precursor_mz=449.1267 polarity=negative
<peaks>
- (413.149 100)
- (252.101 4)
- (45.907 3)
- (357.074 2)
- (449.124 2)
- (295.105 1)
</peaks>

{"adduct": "[M+Cl]-", "formula": "C25H22N2O4", "fragments": "413.149 C25H21N2O4-", "name": "EiM08-08779", "smiles": "COc1cccc(NC(=O)C(Cc2ccccc2)NC(=O)c2cc3ccccc3o2)c1", "instrument": "Orbitrap ID-X", "collision_energy": "NCE 15"}
